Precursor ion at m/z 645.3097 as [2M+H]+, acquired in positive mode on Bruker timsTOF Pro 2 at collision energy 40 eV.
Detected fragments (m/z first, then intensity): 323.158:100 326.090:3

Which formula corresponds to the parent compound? C14H21F3N2O3. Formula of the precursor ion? C28H43F6N4O6+. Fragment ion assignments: 323.158 C14H22F3N2O3+.
